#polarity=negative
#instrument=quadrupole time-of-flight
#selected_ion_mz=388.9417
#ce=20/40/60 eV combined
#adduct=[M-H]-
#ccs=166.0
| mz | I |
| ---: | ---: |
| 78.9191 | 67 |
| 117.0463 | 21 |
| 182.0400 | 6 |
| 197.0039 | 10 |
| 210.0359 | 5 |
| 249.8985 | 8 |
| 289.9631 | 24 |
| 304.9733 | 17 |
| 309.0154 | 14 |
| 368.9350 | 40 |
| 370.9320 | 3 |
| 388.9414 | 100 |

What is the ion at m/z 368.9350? C13H7BrFN2O3S-
Characteristic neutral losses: FH (hydrogen fluoride) to 368.9350, BrH (hydrogen bromide) to 309.0154
Hallmark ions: 78.9191 = bromide
MolecularFormula: C13H9BrF2N2O3S
Sum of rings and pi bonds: 9
Tentative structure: NC(=O)c1ccccc1NS(=O)(=O)c1c(F)cc(F)cc1Br
